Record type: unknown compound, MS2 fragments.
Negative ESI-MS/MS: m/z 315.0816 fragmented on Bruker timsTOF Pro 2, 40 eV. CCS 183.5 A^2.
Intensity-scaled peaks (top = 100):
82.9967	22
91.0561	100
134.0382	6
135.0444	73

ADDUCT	[M-H]-
FORMULA	C16H16N2O3S
SMILES	O=C(O)c1cccc(CN2CCNC(=O)C2c2cccs2)c1
NAME	3-{[3-oxo-2-(thiophen-2-yl)piperazin-1-yl]methyl}benzoic acid
